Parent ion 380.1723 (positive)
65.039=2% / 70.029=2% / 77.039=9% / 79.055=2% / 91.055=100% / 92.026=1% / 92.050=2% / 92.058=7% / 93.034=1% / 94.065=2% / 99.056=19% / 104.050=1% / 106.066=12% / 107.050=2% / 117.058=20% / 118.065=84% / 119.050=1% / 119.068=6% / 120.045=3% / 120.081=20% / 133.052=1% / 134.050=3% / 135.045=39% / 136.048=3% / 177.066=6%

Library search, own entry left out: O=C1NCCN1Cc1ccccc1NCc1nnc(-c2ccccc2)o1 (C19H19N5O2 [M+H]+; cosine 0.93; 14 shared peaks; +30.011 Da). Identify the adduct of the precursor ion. [M+H]+. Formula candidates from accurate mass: C20H21N5O3 (+1.5 ppm), C20H29NO2S2 (+2.8 ppm), C16H25F3N3O2P (+3.6 ppm), C17H22F5N3O (-8.7 ppm), C9H27Cl2N9O3 (+9.6 ppm); 79 CHNOPSFCl formulas within 10 ppm. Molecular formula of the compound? C20H21N5O3. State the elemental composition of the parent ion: C20H22N5O3+. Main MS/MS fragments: 118.065 C8H8N+; 117.058 C8H7N+; 91.055 C7H7+. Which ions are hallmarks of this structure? 91.055 = benzyl/tropylium, 77.039 = phenyl. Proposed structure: c1ccc(NCc2nnc(-c3ccccc3OC)o2)c(CN2CCNC2=O)c1. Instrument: Bruker timsTOF Pro 2. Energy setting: 60 eV. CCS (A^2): 191.5.
